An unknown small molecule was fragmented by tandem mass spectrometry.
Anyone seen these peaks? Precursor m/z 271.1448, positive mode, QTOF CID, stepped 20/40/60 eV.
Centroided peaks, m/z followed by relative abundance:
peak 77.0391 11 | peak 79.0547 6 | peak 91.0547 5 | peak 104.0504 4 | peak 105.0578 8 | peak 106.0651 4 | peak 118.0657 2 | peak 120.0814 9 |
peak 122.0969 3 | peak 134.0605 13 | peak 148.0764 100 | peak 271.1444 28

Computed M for [M+H]+: 271.1448 - 1.0073 = 270.1375
19 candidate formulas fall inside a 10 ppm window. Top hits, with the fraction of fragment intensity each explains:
C13H19FN2O3 -1.7 ppm, 100%
C16H18N2O2 +2.6 ppm, 100%
C9H15FN8O +8.3 ppm, 100%
Candidate C16H18N2O2 preferred (+2.6 ppm, RDBE 9); candidates such as C13H19FN2O3 achieve the same coverage only with more heteroatom kinds.
Going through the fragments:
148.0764 C9H10NO+, loss of C7H9NO
134.0605 C8H8NO+, loss of C8H11NO
120.0814 C8H10N+, loss of C8H9NO2
106.0651 C7H8N+, loss of C9H11NO2
105.0578 C7H7N+, loss of C9H12NO2
104.0504 C7H6N+, loss of C9H13NO2
91.0547 C7H7+, loss of C9H12N2O2
79.0547 C6H7+, loss of C10H12N2O2
77.0391 C6H5+, loss of C10H14N2O2; phenyl
Annotated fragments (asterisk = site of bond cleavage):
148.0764 *C(=O)c1ccc(N(C)C)cc1
120.0814 *c1ccc(N(C)C)cc1
Compound: c1cc(N(C)C)ccc1C(=O)Nc1ccc(OC)cc1; Formula: C16H18N2O2
